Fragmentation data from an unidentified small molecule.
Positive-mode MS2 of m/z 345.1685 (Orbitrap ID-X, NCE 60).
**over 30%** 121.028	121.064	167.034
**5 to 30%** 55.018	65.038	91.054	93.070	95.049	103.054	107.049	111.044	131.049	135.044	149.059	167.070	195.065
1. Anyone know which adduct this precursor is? [M+H]+
2. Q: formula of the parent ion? C20H25O5+
3. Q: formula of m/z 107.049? C7H7O+
4. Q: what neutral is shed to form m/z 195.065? C10H14O
5. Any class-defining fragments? 135.044 = methylenedioxybenzyl or methoxybenzoyl
6. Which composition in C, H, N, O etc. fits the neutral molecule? C20H24O5
7. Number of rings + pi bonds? 9
8. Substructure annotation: ketone; methoxy; benzene ring
9. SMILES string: CCOc1cc(C(=O)c2ccccc2OCC)c(OCC)cc1OC
